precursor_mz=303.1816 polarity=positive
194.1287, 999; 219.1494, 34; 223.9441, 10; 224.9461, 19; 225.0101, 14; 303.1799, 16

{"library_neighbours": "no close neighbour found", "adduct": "[M+H]+", "formula": "C16H22N4O2", "rdbe": "8", "smiles": "Cc1nc(CN2CCC(COc3ccncc3C)CC2)no1", "instrument": "Orbitrap ID-X", "collision_energy": "NCE 20"}
